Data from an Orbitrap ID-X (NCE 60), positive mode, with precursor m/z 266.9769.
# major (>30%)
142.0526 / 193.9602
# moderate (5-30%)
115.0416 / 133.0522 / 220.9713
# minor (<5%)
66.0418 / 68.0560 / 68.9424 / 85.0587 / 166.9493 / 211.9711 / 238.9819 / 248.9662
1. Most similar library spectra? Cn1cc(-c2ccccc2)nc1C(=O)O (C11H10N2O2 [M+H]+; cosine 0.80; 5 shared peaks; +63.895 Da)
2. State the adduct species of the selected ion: [M+H]+
3. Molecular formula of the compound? C10H7BrN2O2
4. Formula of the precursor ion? C10H8BrN2O2+
5. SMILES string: O=C(O)c1cccc(-n2cc(Br)cn2)c1
